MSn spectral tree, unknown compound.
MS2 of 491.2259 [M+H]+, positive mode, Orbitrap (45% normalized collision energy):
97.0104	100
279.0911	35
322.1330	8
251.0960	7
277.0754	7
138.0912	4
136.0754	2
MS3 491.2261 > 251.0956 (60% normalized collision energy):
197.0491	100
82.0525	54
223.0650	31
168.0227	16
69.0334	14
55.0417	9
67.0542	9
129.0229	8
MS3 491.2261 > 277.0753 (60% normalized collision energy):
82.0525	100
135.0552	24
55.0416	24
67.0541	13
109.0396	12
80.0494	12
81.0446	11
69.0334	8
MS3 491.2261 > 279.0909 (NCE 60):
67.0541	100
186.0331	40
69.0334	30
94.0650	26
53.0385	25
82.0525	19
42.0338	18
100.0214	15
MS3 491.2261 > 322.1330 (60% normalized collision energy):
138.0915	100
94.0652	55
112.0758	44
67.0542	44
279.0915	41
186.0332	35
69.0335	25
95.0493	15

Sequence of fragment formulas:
C23H35N6O2S2+ -(C12H20N2OS)-> C11H15N4OS+
C23H35N6O2S2+ -(C11H22N2S)-> C12H13N4O2S+
C23H35N6O2S2+ -(C11H20N2S)-> C12H15N4O2S+
C23H35N6O2S2+ -(C9H15NS)-> C14H20N5O2S+
formula: C23H34N6O2S2
smiles: CCCCN(CCNC(=O)C1CCCN(c2nnc(N3CCCC3=O)s2)C1)Cc1cccs1
